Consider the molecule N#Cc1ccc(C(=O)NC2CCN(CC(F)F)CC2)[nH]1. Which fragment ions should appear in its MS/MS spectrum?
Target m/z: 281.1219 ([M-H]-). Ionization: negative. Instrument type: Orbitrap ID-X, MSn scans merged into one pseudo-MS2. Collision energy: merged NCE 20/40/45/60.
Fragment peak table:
40.0191 ... 11 C2H2N- / 50.0034 ... 21 C3N- / 64.0192 ... 20 C4H2N- / 91.0301 ... 100 C5H3N2- / 281.1219 ... 18 C13H15F2N4O-
